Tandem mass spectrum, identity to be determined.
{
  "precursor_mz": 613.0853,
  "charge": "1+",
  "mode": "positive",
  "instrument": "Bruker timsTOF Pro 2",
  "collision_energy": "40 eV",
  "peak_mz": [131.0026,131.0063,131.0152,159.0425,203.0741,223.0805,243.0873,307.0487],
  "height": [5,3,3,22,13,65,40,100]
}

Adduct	[2M+H]+
Formula	C10H9F3N4O2S
Smiles	O=S(=O)(Cc1ccccc1C(F)(F)F)Nc1nnc[nH]1
